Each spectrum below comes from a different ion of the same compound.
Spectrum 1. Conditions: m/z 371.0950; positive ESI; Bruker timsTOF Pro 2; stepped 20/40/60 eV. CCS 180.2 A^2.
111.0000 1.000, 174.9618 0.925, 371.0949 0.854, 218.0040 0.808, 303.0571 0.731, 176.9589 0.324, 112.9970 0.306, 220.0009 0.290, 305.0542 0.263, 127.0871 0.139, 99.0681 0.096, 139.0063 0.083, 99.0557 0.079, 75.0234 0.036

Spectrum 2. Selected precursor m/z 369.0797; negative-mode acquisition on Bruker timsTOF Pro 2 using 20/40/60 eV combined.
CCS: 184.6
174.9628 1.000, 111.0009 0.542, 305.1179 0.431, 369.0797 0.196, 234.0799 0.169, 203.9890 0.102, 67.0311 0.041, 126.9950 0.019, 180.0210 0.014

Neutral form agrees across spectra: 370.0877 from 371.0950 as [M+H]+; 370.0870 from 369.0797 as [M-H]-.
formula: C15H19ClN4O3S
fragments: from the [M-H]- precursor, 203.9890 C7H7ClNO2S-, 174.9628 C6H4ClO2S-, 111.0009 C6H4Cl-, 67.0311 C3H3N2-
smiles: CN(CC(=O)NCCCn1ccnc1)S(=O)(=O)c1ccc(Cl)cc1
